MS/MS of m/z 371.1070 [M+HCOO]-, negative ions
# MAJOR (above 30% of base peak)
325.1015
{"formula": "C18H18N2O2S", "fragments": "325.1015 C18H17N2O2S-", "neutral_losses": "CH2O2 (formic acid from the adduct) to 325.1015", "groups": "amide, nitrile, benzene ring, thiophene", "smiles": "C1(C(NC(=O)c2cccc(C#N)c2)c2cccs2)CCOCC1", "instrument": "Orbitrap ID-X", "collision_energy": "15% (normalized)"}
